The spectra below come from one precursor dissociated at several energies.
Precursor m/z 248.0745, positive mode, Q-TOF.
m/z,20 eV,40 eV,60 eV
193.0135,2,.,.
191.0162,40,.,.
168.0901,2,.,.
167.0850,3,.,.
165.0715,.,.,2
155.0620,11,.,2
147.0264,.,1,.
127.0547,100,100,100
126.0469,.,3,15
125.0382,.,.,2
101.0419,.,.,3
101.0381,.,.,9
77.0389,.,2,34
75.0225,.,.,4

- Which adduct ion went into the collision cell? [M+H-H2O]+
- Neutral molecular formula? C13H15NO3S
- Suggested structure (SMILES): CC(O)CNS(=O)(=O)c1ccc2ccccc2c1
